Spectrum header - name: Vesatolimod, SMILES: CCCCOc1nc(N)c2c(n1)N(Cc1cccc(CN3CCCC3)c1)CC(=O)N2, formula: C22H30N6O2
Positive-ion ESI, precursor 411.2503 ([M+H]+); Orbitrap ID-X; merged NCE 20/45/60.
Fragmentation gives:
ProductMz  I  Ion
105.0697  1.00  C8H9+
411.2504  0.29  C22H31N6O2+
79.0540  0.09  C6H7+
284.1150  0.07  C14H14N5O2+
175.1356  0.06  C12H17N+
103.0540  0.05  C8H7+
340.1770  0.03  C18H22N5O2+
180.0517  0.03  C6H6N5O2+
70.0649  0.03  C4H8N+
104.0619  0.02  C8H8+
174.1277  0.02  C12H16N+
234.0991  0.02  C10H12N5O2+
95.0489  0.02
